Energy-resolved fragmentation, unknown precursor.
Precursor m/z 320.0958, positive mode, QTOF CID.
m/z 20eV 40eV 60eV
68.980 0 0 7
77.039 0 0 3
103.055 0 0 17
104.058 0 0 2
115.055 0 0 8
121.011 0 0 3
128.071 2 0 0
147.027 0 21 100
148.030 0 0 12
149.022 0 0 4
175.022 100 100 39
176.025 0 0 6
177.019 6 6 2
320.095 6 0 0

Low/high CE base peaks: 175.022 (C10H7OS+) / 147.027 (C9H7S+).
{"adduct": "[M+H]+", "fragments": "175.022 C10H7OS+; 147.027 C9H7S+", "formula": "C16H17NO4S", "smiles": "Cc1c(C(=O)N2CCOC(CC(=O)O)C2)sc2ccccc12"}
